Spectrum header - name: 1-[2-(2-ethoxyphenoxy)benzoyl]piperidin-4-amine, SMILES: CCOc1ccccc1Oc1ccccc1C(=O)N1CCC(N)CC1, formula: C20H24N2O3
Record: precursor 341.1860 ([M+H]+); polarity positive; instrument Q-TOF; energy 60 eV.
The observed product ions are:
92.0268 = 112 = C6H4O+ | 107.0137 = 49 = C6H3O2+ | 115.0552 = 90 | 127.0553 = 146 |
128.0631 = 399 | 129.0705 = 469 | 139.0552 = 130 = C11H7+ | 141.0709 = 57 = C11H9+ |
157.0656 = 300 = C11H9O+ | 167.0499 = 65 = C12H7O+ | 168.0575 = 41 = C12H8O+ | 171.0446 = 80 = C11H7O2+ |
184.0526 = 434 = C12H8O2+ | 185.0605 = 830 = C12H9O2+ | 212.0476 = 143 | 213.0555 = 999 = C13H9O3+
